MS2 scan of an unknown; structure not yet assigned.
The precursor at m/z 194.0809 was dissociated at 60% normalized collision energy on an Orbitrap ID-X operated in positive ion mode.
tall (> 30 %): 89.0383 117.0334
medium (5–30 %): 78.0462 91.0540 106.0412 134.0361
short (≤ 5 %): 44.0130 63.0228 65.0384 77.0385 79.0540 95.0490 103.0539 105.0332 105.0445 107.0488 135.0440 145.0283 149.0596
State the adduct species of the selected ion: [M+H]+. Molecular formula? C10H11NO3. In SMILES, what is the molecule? c1cc(C=CC(N)=O)cc(OC)c1O. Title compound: Ferulamide. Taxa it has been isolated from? Hypecoum imberbe.
